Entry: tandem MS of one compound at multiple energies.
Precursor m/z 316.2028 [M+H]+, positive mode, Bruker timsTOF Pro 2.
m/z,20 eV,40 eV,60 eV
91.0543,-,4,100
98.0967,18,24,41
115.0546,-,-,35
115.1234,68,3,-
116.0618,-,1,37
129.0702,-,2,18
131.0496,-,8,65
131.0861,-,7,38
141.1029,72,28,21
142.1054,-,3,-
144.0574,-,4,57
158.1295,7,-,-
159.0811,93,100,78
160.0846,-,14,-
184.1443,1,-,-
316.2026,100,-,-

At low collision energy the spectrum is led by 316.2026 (C18H26N3O2+); at high energy, 91.0543 (C7H7+) takes over.
FRAGMENTS	159.0811 C11H11O+, 141.1029 C7H13N2O+, 131.0861 C10H11+, 131.0496 C9H7O+, 129.0702 C10H9+, 116.0618 C9H8+, 115.1234 C6H15N2+, 115.0546 C9H7+
FORMULA	C18H25N3O2
SMILES	Cc1c(C(C)NC(=O)NC2CCN(C)CC2)oc2ccccc12
